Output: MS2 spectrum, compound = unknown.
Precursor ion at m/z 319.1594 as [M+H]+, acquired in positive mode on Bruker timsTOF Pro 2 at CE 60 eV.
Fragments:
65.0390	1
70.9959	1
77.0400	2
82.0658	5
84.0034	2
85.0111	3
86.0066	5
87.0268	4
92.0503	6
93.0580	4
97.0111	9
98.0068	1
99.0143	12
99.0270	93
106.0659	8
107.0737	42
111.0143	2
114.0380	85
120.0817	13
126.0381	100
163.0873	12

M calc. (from [M+H]+): 319.1594 - 1.0073 = 318.1521 Da
Elemental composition C16H22N4OS (+2.2 ppm, RDBE 8), picked from 34 formulas within 10 ppm.
So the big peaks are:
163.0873 C9H11N2O+, loss of C7H12N2S
126.0381 C6H8NS+, loss of C10H15N3O
120.0817 C8H10N+, loss of C8H13N3OS
114.0380 C5H8NS+, loss of C11H15N3O
107.0737 C7H9N+, loss of C9H14N3OS
99.0143 C4H5NS+, loss of C12H18N3O
97.0111 C5H5S+, loss of C11H18N4O
Parts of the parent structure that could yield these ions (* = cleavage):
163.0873 *C(=O)NCCc1ccc(C)nc1
126.0381 *Cc1ncc(CC)s1
120.0817 *CCc1ccc(C)nc1
114.0380 *c1ncc(CC)s1
Which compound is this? 3-[(5-ethyl-1,3-thiazol-2-yl)methyl]-3-methyl-1-[2-(6-methylpyridin-3-yl)ethyl]urea, C16H22N4OS, SMILES CCc1cnc(CN(C)C(=O)NCCc2ccc(C)nc2)s1.
